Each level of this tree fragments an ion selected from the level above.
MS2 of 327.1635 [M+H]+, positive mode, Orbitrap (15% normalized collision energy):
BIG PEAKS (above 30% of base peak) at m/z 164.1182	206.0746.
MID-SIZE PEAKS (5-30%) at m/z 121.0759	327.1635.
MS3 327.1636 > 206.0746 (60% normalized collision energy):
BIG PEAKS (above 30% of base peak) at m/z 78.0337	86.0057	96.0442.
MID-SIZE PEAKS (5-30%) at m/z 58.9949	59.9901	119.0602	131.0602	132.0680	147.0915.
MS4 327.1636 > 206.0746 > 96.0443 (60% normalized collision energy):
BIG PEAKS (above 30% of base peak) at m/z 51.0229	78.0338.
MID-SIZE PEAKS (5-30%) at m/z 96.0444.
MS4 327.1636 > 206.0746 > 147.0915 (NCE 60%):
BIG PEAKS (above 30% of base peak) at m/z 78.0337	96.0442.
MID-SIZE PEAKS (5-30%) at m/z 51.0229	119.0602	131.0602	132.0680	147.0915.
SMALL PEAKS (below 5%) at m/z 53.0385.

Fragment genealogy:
C18H23N4S+ -(C8H11N)-> C10H12N3S+ -(CHNS)-> C9H11N2+
1. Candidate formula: C18H22N4S
2. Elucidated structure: c1(NC(=S)N2CCN(c3ccccn3)CC2)ccc(C)cc1C
